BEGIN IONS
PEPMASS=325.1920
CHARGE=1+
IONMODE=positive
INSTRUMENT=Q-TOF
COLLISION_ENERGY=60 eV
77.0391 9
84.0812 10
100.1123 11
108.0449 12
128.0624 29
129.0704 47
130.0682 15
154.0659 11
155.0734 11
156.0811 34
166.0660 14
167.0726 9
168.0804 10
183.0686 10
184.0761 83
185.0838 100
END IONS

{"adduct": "[M+H]+", "formula": "C20H24N2O2", "smiles": "CC1CCN(C(=O)COc2ccc(Nc3ccccc3)cc2)CC1", "name": "1-(4-methylpiperidin-1-yl)-2-[4-(phenylamino)phenoxy]ethan-1-one"}
